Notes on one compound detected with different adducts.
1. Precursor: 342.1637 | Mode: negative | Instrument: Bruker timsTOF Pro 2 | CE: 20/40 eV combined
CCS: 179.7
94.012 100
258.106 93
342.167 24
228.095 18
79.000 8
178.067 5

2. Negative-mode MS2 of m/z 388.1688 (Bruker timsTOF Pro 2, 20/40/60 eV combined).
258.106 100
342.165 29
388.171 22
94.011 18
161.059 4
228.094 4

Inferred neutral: 343.1710 from 342.1637 as [M-H]-; 343.1706 from 388.1688 as [M+HCOO]-
FORMULA	C16H23F2N3O3
FRAGMENTS	from the [M+HCOO]- precursor, 342.165 C16H22F2N3O3-; 258.106 C11H14F2N3O2-; 228.094 C13H11FN3-; 94.011 C2H2F2NO-
SMILES	Cn1cc(C2CN(C(=O)C(F)(F)C3(O)CCCC3)CC2CO)cn1
